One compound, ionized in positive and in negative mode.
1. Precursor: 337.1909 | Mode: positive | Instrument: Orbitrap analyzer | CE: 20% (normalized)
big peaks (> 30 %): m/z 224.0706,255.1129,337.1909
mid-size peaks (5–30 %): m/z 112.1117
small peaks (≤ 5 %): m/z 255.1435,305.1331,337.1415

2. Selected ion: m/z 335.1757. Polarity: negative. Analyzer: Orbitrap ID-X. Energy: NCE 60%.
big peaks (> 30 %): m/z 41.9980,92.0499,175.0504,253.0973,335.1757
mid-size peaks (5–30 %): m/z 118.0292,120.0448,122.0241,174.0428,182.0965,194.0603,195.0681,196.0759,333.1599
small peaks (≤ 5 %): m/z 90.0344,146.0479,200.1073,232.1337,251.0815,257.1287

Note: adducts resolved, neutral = 336.1836 from 337.1909 as [M+H]+; 336.1830 from 335.1757 as [M-H]-.
1. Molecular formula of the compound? C21H24N2O2
2. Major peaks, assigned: from the [M-H]- precursor, 253.0973 C15H13N2O2-, 195.0681 C13H9NO-, 175.0504 C9H7N2O2-, 92.0499 C6H6N-, 41.9980 CNO-
3. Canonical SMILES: CN(C(=O)c1cccc(NC(=O)c2ccccc2)c1)C1CCCCC1
